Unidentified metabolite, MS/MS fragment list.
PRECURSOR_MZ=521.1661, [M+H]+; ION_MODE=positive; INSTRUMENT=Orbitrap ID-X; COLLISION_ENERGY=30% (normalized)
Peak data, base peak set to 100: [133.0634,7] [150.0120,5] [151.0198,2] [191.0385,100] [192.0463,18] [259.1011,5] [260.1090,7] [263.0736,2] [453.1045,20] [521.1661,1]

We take [M+H]+, so the intact neutral weighs 521.1661 - 1.0073 = 520.1588 Da.
Elemental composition C27H28N4O3S2 (-2.8 ppm, RDBE 16), picked from 255 formulas within 5 ppm.
Assign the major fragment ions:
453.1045 C22H21N4O3S2+, loss of C5H8
259.1011 C13H15N4S+, loss of C14H14O3S
192.0463 C8H8N4S+, loss of C19H21O3S
191.0385 C8H7N4S+, loss of C19H22O3S
Identified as Cc1cc(OCc2nnc(SC3CCCC3)n2-c2cccnc2)ccc1-c1ccc(S(C)(=O)=O)cc1 (molecular formula C27H28N4O3S2).
